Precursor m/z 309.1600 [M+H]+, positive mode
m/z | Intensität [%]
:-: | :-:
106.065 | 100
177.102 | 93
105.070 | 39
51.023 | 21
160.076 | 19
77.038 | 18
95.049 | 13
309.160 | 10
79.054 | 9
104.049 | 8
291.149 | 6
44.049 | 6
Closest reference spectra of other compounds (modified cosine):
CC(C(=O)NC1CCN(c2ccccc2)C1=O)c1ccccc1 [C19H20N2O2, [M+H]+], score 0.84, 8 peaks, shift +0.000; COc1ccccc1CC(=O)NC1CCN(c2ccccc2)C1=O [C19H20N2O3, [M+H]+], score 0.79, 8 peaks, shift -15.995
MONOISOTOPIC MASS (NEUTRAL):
308.1525
Which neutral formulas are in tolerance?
C19H20N2O2 (+0.8 ppm), C12H20N8S (-1.4 ppm), C9H18F2N8O2 (+2.1 ppm), C16H24ClF3 (+2.8 ppm), C16H21FN2O3 (-2.9 ppm); 13 CHNOPSFCl formulas within 5 ppm
So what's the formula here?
C19H20N2O2
Key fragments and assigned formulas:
177.102 C10H13N2O+, 106.065 C7H8N+, 105.070 C8H9+
Loss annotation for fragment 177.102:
C9H8O
Structure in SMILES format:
Cc1ccccc1CC(=O)NC1CCN(c2ccccc2)C1=O
Instrument:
Orbitrap ID-X, MSn scans merged into one pseudo-MS2
Collision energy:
NCE 20/30/40/60 merged
